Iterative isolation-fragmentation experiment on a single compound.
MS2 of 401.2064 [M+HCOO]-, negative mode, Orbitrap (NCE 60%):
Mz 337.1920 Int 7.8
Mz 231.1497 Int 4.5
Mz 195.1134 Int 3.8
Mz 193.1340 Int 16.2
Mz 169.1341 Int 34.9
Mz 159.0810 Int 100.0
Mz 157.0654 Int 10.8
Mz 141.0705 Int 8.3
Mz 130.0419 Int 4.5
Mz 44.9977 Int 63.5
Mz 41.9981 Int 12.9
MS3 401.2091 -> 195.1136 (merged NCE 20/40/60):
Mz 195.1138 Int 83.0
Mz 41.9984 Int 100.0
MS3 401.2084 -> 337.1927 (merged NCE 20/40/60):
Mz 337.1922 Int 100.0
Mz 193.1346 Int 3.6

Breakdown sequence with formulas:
C22H29N2O5- -(C12H14O3)-> C10H15N2O2-
C22H29N2O5- -(CH4O3)-> C21H25N2O2-
formula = C21H28N2O3
smiles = c1cccc2c1C1(CCO2)CC1C(=O)NC1(C(N)=O)CCC(C)(C)CC1
